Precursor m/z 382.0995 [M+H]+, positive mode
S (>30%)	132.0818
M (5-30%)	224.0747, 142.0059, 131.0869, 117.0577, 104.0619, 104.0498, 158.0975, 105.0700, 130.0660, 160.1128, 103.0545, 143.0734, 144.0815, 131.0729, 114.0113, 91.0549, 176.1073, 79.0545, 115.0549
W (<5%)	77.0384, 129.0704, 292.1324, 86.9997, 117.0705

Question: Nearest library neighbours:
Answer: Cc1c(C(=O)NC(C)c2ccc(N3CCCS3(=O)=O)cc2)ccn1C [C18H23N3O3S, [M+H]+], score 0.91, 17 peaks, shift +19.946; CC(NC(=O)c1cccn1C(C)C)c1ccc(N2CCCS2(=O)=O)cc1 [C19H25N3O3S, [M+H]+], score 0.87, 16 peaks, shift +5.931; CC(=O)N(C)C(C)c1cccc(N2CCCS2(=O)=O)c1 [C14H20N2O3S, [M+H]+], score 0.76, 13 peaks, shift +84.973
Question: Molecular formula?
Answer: C17H20ClN3O3S
Question: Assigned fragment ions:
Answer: 224.0747 C11H14NO2S+, 142.0059 C6H5ClNO+, 132.0818 C9H10N+, 131.0869 C10H11+, 117.0577 C8H7N+
Question: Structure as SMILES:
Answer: CC(NC(=O)c1cc(Cl)cn1C)c1ccc(N2CCCS2(=O)=O)cc1
Question: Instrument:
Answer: Bruker timsTOF Pro 2
Question: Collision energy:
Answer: 60 eV
Question: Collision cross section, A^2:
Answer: 195.7
